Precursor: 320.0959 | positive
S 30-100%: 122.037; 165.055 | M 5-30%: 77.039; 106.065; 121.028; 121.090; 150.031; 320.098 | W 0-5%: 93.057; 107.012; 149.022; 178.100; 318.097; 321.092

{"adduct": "[M+H]+", "formula": "C16H17NO4S", "precursor_ion": "C16H18NO4S+", "fragments": "122.037 C7H6O2+, 121.090 C8H11N+, 121.028 C7H5O2+, 106.065 C7H8N+, 77.039 C6H5+", "diagnostic_ions": "77.039 = phenyl", "smiles": "CCN(c1ccccc1)S(=O)(=O)c1cc(C(=O)O)ccc1C", "instrument": "Bruker timsTOF Pro 2", "collision_energy": "20/40/60 eV combined", "ccs": "172.7"}
